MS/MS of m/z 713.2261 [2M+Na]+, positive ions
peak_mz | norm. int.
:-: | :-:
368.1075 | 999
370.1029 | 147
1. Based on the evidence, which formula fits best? C14H23N3O3S2
2. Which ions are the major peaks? 368.1075 C14H23N3NaO3S2+
3. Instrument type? Bruker timsTOF Pro 2
4. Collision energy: 20/40/60 eV combined
5. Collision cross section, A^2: 262.9
